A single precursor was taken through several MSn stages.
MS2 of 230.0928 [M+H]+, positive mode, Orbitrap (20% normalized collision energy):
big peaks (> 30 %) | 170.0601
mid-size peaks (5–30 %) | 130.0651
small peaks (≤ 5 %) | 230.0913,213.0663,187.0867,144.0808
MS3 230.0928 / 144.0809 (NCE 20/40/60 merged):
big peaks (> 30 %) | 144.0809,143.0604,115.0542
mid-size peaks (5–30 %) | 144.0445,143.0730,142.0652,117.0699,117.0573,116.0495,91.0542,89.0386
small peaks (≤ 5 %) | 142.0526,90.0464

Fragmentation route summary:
C12H12N3O2+, minus C2H2N2O2 gives C10H10N+
FORMULA	C12H11N3O2
CLASS	Indoles and derivatives / Indoles
NAME	(5R)-2-imino-5-(1H-indol-3-ylmethyl)-5H-1,3-oxazol-4-ol
SMILES	NC1=NC(=O)C(Cc2c[nH]c3ccccc23)O1
REPORTED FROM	Streptomyces griseus
